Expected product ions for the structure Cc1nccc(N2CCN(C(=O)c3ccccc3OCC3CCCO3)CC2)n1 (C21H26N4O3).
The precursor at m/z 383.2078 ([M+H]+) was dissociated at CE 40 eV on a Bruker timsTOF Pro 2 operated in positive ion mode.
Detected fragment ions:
strong (>30%): 83.0496 123.0448 187.0763
medium (5-30%): 121.0291 179.1300 274.1446 383.2083 190.0871
